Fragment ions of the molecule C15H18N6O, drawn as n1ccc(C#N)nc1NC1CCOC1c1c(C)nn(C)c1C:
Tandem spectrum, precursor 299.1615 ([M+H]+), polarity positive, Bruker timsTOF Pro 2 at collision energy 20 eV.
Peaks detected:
299.1623:48 C15H19N6O+
281.1517:13 C15H17N6+
269.1519:2 C14H17N6+
189.0780:100 C9H9N4O+
179.1185:7 C10H15N2O+
161.0464:3 C7H5N4O+
151.0874:4 C8H11N2O+
111.0919:9 C6H11N2+
Collision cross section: 161.8
